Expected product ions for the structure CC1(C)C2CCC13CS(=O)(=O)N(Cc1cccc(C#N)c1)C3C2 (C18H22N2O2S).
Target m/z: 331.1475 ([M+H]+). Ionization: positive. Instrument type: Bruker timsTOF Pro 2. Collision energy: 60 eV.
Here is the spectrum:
Mass  Abund  ion
77.040  79  C6H5+
79.056  35  C6H7+
89.040  463  C7H5+
91.055  126  C7H7+
93.071  68  C7H9+
105.071  46  C8H9+
107.086  80  C8H11+
116.050  1000  C8H6N+
CCS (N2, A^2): 176.9
